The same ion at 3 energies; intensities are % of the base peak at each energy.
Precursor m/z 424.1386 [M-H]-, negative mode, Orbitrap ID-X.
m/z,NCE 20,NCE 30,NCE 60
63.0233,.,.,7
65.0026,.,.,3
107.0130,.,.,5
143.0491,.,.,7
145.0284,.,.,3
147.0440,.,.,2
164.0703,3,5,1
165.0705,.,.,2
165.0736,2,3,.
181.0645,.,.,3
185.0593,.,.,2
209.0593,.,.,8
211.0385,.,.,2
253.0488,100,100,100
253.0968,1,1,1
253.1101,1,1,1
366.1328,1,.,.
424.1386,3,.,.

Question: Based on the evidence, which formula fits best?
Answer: C23H23NO7
Question: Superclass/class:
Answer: Phenylpropanoids and polyketides > Flavonoids > Flavones
Question: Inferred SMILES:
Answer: CC(C)CC(NC(=O)COc1cc(O)c2c(=O)cc(-c3ccccc3)oc2c1)C(=O)O
